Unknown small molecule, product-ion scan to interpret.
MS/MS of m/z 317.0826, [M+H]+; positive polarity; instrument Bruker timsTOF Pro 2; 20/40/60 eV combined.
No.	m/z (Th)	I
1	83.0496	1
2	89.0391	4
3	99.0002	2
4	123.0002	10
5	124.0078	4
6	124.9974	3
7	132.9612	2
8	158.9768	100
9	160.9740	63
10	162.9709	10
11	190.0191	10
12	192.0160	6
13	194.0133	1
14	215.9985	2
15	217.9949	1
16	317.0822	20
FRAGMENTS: 190.0191 C8H10Cl2N+; 158.9768 C7H5Cl2+; 124.0078 C7H5Cl+; 123.0002 C7H4Cl+; 89.0391 C7H5+
FORMULA: C14H18Cl2N2O2
NAME: 1-[(3,5-dichlorophenyl)methyl]-1-methyl-3-[(oxolan-3-yl)methyl]urea
SMILES: CN(Cc1cc(Cl)cc(Cl)c1)C(=O)NCC1CCOC1
